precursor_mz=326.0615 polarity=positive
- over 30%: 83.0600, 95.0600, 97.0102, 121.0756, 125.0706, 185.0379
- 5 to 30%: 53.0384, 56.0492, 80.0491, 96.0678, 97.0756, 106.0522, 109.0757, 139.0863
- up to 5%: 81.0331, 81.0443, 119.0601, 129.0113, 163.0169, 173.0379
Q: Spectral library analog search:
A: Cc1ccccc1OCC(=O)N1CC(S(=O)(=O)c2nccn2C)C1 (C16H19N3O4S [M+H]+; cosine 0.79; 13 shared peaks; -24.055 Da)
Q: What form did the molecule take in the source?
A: [M+H]+
Q: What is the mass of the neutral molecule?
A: 325.0555
Q: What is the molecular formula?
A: C13H15N3O3S2
Q: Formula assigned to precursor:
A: C13H16N3O3S2+
Q: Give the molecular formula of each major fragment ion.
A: 185.0379 C7H9N2O2S+, 97.0102 C5H5S+, 83.0600 C4H7N2+, 80.0491 C5H6N+, 56.0492 C3H6N+
Q: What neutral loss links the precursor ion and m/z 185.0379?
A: C6H7NOS
Q: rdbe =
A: 8
Q: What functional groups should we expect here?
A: amide; sulfone; thiophene; imidazole
Q: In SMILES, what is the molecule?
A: Cn1ccnc1S(=O)(=O)C1CN(C(=O)Cc2ccsc2)C1
Q: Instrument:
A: Orbitrap ID-X
Q: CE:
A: 60% (normalized)
